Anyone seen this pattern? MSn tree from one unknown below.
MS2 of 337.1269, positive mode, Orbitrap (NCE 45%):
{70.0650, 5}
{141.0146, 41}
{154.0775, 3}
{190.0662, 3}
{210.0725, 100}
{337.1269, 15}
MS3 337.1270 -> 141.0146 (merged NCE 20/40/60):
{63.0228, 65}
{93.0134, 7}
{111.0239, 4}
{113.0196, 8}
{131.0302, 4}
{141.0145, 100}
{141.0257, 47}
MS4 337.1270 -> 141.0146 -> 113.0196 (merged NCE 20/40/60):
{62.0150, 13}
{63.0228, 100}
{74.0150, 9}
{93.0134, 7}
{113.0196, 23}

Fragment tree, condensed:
C16H16F3N4O+ -(C9H13FN4)-> C7H3F2O+ -(CO)-> C6H3F2+
1. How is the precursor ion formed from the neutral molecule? [M+H]+
2. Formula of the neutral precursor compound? C16H15F3N4O
3. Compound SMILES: Cc1ncnc(N2CCN(C(=O)c3c(F)cccc3F)CC2)c1F
4. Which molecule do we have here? 4-[4-(2,6-difluorobenzoyl)piperazin-1-yl]-5-fluoro-6-methylpyrimidine
